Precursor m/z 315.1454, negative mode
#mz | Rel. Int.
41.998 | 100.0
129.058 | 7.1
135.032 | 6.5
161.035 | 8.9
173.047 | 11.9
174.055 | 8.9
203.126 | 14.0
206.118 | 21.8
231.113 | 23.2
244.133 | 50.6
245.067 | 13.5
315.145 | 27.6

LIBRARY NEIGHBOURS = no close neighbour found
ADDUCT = [M-H]-
NEUTRAL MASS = 316.1535
CANDIDATE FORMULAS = C10H21N8O2P (+0.5 ppm), C14H22F2N4S (-2.0 ppm), C16H20N4O3 (-2.7 ppm), C10H25ClN4O5 (+4.2 ppm); 20 CHNOPSFCl formulas within 5 ppm
FORMULA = C16H20N4O3
RDBE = 9
SMILES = CCCCCOC(=O)c1ccc(Nc2nc(=O)[nH]nc2C)cc1
NAME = pentyl 4-[(6-methyl-3-oxo-2,3-dihydro-1,2,4-triazin-5-yl)amino]benzoate
INSTRUMENT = Orbitrap ID-X
COLLISION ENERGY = NCE 45
